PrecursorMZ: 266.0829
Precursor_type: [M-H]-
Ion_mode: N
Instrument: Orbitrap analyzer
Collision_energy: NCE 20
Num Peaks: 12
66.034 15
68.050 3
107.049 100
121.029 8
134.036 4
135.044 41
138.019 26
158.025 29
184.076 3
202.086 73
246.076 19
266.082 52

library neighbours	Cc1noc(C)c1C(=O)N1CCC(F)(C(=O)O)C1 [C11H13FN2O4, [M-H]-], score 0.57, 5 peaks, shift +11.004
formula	C13H14FNO4
groups	carboxylic acid; carbamate; benzene ring; pyrrolidine
smiles	O=C(O)C1CC(F)CN1C(=O)OCc1ccccc1
